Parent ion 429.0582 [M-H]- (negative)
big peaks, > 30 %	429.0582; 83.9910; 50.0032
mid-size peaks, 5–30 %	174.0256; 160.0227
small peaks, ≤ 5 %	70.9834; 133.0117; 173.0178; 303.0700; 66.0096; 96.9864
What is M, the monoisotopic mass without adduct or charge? 430.0671
Formulas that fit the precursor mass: C23H15ClN4OS (-0.1 ppm), C18H18ClF2N2O4P (-1.4 ppm), C21H14N6OS2 (-3.7 ppm); 167 CHNOPSFCl formulas within 5 ppm
Which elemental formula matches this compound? C21H14N6OS2
What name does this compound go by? BTSA1
What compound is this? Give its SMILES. O=c1c(N=Nc2nccs2)c(-c2ccccc2)[nH]n1-c1nc(-c2ccccc2)cs1
Which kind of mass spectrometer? Orbitrap ID-X, MSn scans merged into one pseudo-MS2
Which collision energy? merged NCE 20/40/45/60
